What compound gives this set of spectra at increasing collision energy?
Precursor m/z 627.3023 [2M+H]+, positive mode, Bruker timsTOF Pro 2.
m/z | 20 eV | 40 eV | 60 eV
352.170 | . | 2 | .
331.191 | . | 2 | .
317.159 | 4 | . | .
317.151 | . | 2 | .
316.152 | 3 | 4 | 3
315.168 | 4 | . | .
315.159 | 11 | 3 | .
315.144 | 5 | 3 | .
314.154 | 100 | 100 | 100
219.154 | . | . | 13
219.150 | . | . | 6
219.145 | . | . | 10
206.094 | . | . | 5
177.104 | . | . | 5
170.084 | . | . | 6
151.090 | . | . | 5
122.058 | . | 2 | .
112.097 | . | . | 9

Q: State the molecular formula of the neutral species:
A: C14H23N3O3S
Q: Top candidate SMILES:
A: Cn1ccc(CN2CCCCC2CNS(C)(=O)=O)cc1=O
